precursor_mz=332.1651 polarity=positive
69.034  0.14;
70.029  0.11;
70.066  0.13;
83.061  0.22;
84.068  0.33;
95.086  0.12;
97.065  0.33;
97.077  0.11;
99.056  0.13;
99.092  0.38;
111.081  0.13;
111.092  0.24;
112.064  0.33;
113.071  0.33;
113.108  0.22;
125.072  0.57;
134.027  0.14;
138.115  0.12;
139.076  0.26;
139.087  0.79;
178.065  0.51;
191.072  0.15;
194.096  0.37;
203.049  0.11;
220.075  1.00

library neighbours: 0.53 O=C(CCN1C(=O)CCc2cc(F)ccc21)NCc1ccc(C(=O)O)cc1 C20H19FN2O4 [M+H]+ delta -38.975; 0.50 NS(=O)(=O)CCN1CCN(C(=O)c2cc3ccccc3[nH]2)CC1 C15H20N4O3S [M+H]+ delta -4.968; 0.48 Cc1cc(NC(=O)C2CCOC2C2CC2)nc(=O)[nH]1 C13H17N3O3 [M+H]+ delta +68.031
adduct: [M+H]+
neutral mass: 331.1566
candidate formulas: C14H25N3O4S (+3.8 ppm), C15H26FN3S2 (+7.9 ppm), C19H25NO2S (-8.4 ppm); 43 CHNOPSFCl formulas within 10 ppm
formula: C14H25N3O4S
smiles: C(CS(N)(=O)=O)N1CCN(C(=O)C2CCOC2C(=C)C)CC1
instrument: Bruker timsTOF Pro 2
collision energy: 40 eV
ccs: 181.9
